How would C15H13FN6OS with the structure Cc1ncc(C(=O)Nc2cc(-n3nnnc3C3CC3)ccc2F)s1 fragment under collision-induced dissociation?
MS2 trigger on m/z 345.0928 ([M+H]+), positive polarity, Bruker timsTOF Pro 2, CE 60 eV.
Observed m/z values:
(98.0063 100) <C4H4NS+>, (122.0402 3) <C7H5FN+>, (126.0014 13) <C5H4NOS+>, (132.0247 2), (139.0016 3), (166.0124 5), (194.0074 4)
